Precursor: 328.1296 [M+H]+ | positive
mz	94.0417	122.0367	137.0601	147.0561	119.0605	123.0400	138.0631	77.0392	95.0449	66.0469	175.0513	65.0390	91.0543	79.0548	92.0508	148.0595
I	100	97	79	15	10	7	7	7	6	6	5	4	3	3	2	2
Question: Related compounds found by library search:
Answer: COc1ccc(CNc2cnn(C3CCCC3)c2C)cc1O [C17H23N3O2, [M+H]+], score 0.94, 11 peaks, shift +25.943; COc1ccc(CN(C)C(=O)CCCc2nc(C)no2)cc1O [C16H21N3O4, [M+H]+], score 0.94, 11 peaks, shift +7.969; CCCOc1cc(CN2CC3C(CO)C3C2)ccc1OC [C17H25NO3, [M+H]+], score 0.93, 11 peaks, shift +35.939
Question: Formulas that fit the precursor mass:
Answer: C17H17N3O4 (+1.3 ppm), C9H21N5O6S (+3.3 ppm), C13H21F3NO3P (+3.7 ppm), C11H22ClN3O6 (+8.0 ppm), C17H18ClN5 (-8.4 ppm); 49 CHNOPSFCl formulas within 10 ppm
Question: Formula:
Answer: C17H17N3O4
Question: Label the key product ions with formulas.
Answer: 175.0513 C9H7N2O2+, 147.0561 C8H7N2O+, 137.0601 C8H9O2+, 119.0605 C7H7N2+, 91.0543 C7H7+, 77.0392 C6H5+, 66.0469 C5H6+, 65.0390 C5H5+
Question: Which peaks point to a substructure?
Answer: 91.0543 = benzyl/tropylium, 77.0392 = phenyl
Question: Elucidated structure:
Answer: COc1ccc(CNC(=O)c2ccc3c(c2)[nH]c(=O)n3C)cc1O
Question: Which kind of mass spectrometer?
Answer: Bruker timsTOF Pro 2
Question: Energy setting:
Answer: 60 eV
Question: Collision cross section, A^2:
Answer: 183.3
